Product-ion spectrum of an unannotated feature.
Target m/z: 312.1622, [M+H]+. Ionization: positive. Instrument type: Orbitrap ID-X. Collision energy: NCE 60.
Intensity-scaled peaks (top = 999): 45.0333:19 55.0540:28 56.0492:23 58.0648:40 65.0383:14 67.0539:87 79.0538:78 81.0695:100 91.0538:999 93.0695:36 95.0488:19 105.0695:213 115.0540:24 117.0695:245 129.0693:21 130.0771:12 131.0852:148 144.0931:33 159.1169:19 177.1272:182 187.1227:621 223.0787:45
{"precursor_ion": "C16H26NO3S+", "formula": "C16H25NO3S", "rdbe": "5", "smiles": "C1(c2ccc(S(=O)(=O)NCCCOC)cc2)CCCCC1"}
